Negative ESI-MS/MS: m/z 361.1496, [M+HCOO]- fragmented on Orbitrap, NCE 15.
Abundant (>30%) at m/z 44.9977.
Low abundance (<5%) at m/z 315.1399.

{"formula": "C14H19F3N4O", "smiles": "CC(C)(C)NC(=O)C1CCN(c2nccc(C(F)(F)F)n2)C1"}
